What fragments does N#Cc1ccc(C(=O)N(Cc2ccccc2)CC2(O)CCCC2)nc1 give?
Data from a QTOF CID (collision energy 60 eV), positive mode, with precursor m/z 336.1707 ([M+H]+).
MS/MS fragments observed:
65.039 | 4 "C5H5+"; 77.039 | 3 "C6H5+"; 79.054 | 9 "C6H7+"; 81.070 | 3 "C6H9+"; 91.055 | 100 "C7H7+"; 98.098 | 2 "C6H12N+"; 103.030 | 7 "C6H3N2+"; 117.071 | 4; 128.062 | 3; 129.071 | 4
